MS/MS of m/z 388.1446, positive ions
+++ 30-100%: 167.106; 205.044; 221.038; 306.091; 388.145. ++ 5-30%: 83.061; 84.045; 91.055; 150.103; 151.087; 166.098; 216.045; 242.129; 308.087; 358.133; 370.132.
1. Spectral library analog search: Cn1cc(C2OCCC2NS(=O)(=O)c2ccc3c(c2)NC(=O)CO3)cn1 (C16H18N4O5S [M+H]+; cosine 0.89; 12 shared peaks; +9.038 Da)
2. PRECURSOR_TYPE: [M+H]+
3. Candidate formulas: C18H21N5O3S (+2.1 ppm), C14H26FNO8S (+2.6 ppm), C12H23F2N5O5S (-3.8 ppm), C14H24ClF6NO2 (-6.9 ppm), C17H26ClF4NS (-9.7 ppm); 111 CHNOPSFCl formulas within 10 ppm
4. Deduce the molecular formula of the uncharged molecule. C18H21N5O3S
5. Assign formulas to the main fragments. 358.133 C17H20N5O2S+; 306.091 C14H16N3O3S+; 205.044 C10H9N2OS+; 166.098 C8H12N3O+; 151.087 C8H11N2O+; 150.103 C8H12N3+; 91.055 C7H7+; 84.045 C4H6NO+
6. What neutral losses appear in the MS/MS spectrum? CH2O (formaldehyde) to 358.133
7. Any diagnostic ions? 91.055 = benzyl/tropylium
8. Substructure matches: sulfonamide, benzene ring, pyrazole
9. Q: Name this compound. 1-benzyl-N-[(2R,3S)-2-(1-methyl-1H-pyrazol-4-yl)oxolan-3-yl]-1H-pyrazole-4-sulfonamide
10. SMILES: C1CC(NS(=O)(=O)c2cnn(Cc3ccccc3)c2)C(c2cnn(C)c2)O1
11. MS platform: Bruker timsTOF Pro 2
12. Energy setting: 20 eV
13. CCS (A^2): 188.9
